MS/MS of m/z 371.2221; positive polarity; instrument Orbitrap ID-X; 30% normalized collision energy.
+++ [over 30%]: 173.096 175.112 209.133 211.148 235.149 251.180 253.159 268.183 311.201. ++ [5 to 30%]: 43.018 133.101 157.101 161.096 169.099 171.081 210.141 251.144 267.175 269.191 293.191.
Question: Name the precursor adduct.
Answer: [M+H]+
Question: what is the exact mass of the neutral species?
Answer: 370.2144
Question: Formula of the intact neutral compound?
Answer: C23H30O4
Question: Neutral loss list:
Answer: C2H4O2 (acetic acid) to 311.201
Question: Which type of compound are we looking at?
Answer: Pregnane steroids
Question: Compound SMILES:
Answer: C1CC(=O)C=C2C(C)=CC3C(CCC4(C)C3CCC4(OC(C)=O)C(C)=O)C12
Question: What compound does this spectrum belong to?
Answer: Nomegestrol acetate
